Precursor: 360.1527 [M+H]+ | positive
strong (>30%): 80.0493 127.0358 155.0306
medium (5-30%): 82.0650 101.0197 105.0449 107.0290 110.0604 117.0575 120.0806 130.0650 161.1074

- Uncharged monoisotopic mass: 359.1445
- Which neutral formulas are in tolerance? C13H27ClFN3O3S (+2.4 ppm), C19H19F2N3O2 (+2.5 ppm), C11H27Cl2N7S (+7.9 ppm), C11H27ClN5O4P (-9.7 ppm); 72 CHNOPSFCl formulas within 10 ppm
- Top-ranked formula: C19H19F2N3O2
- Annotated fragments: 155.0306 C8H5F2O+, 130.0650 C9H8N+, 127.0358 C7H5F2+, 117.0575 C8H7N+, 110.0604 C6H8NO+, 105.0449 C6H5N2+, 82.0650 C5H8N+, 80.0493 C5H6N+
- Top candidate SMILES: O=C1CC(CNC(=O)c2cc(C)c(F)cc2F)C(c2ccncc2)N1C
- MS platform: Bruker timsTOF Pro 2
- Collision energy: 60 eV
- CCS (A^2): 192.4
